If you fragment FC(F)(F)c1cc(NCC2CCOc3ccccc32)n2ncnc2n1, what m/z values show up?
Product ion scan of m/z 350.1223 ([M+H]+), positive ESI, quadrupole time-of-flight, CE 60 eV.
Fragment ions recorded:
major, over 30%: 91.055 107.050 | moderate, 5 to 30%: 77.039 117.071 119.086 127.055 128.063 131.050 132.058 147.082 | minor, up to 5%: 79.055 103.055 104.062 115.055 119.050 129.070 145.065 204.049
